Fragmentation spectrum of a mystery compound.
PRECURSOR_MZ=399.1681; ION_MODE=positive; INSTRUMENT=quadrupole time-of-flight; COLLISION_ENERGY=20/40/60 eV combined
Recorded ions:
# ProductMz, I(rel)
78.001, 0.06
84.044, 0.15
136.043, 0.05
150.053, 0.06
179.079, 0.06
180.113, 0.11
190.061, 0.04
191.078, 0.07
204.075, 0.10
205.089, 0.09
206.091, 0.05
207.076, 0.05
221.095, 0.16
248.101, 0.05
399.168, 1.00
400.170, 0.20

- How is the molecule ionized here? [M+H]+
- Exact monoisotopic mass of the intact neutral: 398.1599
- What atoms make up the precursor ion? C15H26F3N4O3S+
- Label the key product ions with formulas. 221.095 C8H17N2O3S+, 206.091 C8H11F3N3+, 204.075 C8H9F3N3+, 191.078 C8H10F3N2+, 180.113 C9H14N3O+, 179.079 C7H10F3N2+, 84.044 C4H6NO+, 78.001 CH4NOS+
- Note: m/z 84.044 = C4H6NO+
- If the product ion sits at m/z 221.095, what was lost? C7H9F3N2
- Give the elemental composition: C15H25F3N4O3S
- Unsaturation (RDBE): 4
- Which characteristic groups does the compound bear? sulfonamide; morpholine; pyrazole; trifluoromethyl
- Structure, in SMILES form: Cc1nn(CC(F)(F)F)c(C)c1C1COCCN1S(=O)(=O)N(C)C(C)C
- Assigned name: 3-[3,5-dimethyl-1-(2,2,2-trifluoroethyl)-1H-pyrazol-4-yl]-N-methyl-N-(propan-2-yl)morpholine-4-sulfonamide
